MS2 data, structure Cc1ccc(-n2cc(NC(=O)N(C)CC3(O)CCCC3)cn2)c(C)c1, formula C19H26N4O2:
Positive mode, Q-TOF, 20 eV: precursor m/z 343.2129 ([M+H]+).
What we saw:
112.1127 127
130.1232 199
188.1187 54
214.0982 999
325.2029 40
343.2138 562
CCS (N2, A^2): 193.0
